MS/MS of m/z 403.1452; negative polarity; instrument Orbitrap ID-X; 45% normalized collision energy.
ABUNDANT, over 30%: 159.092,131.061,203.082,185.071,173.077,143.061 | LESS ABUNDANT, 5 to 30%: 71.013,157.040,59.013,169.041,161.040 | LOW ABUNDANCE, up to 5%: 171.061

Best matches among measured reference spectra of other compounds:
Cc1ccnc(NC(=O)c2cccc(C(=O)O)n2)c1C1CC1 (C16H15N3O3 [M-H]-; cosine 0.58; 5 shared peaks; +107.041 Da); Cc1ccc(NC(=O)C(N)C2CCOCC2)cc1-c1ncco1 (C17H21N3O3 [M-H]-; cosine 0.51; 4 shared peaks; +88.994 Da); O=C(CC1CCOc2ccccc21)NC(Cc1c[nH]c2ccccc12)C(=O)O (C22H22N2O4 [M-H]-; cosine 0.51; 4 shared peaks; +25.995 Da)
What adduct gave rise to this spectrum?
[M-H]-
Assigned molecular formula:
C24H21FN2O3
Ontology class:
Naphthalenes
Name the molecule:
ONO-AE3-208
Can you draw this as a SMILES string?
CC(C(=O)Nc1cc(C#N)ccc1CCCC(=O)O)c1ccc(F)c2ccccc12
